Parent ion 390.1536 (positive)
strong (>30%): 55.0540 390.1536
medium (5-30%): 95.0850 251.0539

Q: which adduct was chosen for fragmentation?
[M+Na]+
Neutral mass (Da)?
367.1644
Formula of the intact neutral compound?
C19H21N5O3
Single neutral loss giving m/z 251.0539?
C8H13NO
Annotated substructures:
amide; furan; imidazole; pyrimidine
Putative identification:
4-(furan-2-yl)-2-(2-methylazepane-1-carbonyl)imidazo[1,5-a]pyrimidine-8-carboxamide
2D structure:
O=C(N)c1ncn2c(-c3ccco3)cc(C(=O)N3CCCCCC3C)nc12
Instrument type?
Orbitrap ID-X
Collision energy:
45% (normalized)
